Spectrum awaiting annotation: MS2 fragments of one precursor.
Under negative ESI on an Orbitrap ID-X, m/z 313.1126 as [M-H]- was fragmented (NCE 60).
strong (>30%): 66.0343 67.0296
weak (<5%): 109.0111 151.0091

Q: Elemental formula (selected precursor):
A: C16H17N4OS-
Q: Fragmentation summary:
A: 67.0296 C3H3N2-, 66.0343 C4H4N-
Q: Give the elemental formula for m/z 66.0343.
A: C4H4N-
Q: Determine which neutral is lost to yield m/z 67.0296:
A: C13H14N2OS
Q: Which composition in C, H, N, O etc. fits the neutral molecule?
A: C16H18N4OS
Q: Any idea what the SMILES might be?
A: O=C(CC(c1ccsc1)n1cccc1)NCCn1cccn1
